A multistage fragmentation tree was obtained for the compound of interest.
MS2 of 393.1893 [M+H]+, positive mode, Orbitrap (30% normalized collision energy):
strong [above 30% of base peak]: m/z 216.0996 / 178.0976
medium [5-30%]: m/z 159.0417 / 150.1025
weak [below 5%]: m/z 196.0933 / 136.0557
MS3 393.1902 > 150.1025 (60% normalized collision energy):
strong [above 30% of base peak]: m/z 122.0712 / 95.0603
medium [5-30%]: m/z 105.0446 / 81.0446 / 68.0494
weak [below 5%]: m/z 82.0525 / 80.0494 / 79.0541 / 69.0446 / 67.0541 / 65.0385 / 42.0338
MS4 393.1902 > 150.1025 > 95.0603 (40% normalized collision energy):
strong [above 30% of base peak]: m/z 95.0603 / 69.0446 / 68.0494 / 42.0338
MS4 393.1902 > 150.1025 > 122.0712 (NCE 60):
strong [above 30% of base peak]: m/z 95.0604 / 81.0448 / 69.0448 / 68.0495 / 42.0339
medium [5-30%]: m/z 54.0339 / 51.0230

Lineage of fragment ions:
C20H24F3N4O+ -(C12H12F3NO)-> C8H12N3+ -(C3H5N)-> C5H7N2+
C20H24F3N4O+ -(C12H12F3NO)-> C8H12N3+ -(C2H4)-> C6H8N3+
{"formula": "C20H23F3N4O", "smiles": "NCC1CCCn2ncc(C(=O)N(Cc3ccccc3C(F)(F)F)C3CC3)c21"}
